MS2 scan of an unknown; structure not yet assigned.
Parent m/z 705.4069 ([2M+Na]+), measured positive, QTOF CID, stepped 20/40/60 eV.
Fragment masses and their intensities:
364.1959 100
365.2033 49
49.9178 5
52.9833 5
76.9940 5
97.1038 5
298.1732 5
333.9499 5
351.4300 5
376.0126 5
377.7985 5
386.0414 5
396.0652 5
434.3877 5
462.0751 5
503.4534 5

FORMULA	C20H27N3O2
SMILES	Cc1cc(C)c(C(=O)NC2CN(Cc3ccccc3)CCC2CO)[nH]1
